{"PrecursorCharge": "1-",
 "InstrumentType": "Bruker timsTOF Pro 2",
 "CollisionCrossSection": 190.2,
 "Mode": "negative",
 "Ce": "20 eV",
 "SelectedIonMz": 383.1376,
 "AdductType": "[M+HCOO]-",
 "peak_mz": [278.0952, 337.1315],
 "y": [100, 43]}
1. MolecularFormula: C17H23ClN2O3
2. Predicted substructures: amide, alcohol, benzene ring, piperidine, aryl chloride
3. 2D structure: CC(C)c1ccc(C(=O)N2CCCC(O)(CC(N)=O)C2)cc1Cl
4. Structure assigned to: 2-{1-[3-chloro-4-(propan-2-yl)benzoyl]-3-hydroxypiperidin-3-yl}acetamide
